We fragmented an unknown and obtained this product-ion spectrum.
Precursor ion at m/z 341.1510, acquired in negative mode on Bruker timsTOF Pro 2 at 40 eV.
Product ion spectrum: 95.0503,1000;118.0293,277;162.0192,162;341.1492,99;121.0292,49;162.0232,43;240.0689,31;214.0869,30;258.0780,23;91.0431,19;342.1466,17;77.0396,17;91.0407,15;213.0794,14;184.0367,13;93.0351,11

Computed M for [M-H]-: 341.1510 + 1.0073 = 342.1583
Against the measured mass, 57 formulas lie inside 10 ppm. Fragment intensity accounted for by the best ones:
C19H22N2O4 +0.9 ppm, 96%
C12H22N8O2S -1.1 ppm, 95%
C16H23FN2O5 -2.4 ppm, 96%
Rather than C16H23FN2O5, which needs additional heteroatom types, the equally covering C19H22N2O4 is selected (+0.9 ppm, RDBE 10).
Going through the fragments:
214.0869 C13H12NO2-, loss of C6H9NO2
162.0192 C8H4NO3-, loss of C11H17NO
121.0292 C7H5O2-, loss of C12H16N2O2
118.0293 C7H4NO-, loss of C12H17NO3
95.0503 C6H7O-, loss of C13H14N2O3
Explained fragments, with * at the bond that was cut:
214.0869 *c1cccc(NC(=O)c2ccc(CC)o2)c1
162.0192 *OC(=O)c1cccc(NC(*)=O)c1
121.0292 *C(=O)c1ccc(CC)o1
95.0503 *c1ccc(CC)o1
Everything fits CCc1ccc(C(=O)Nc2cccc(C(=O)OC3CCNCC3)c2)o1, a C19H22N2O4 molecule.
